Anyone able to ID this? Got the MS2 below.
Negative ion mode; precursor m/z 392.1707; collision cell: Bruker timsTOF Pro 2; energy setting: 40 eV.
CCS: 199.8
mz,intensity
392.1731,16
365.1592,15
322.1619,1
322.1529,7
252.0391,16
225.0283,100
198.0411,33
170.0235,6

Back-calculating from [M-H]-, 392.1707 + 1.0073 yields a neutral mass of 393.1780 Da.
79 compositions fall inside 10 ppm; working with C19H22F3N5O (+0.8 ppm; RDBE 10).
Observed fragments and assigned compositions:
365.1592 C18H20F3N4O-, loss of hydrogen cyanide (CHN)
252.0391 C11H5F3N3O-, loss of C8H16N2
The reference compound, C12CCN(C(=O)Nc3cnn(-c4ccc(C(F)(F)F)cc4)c3)CCC1CNC2, has the formula C19H22F3N5O.
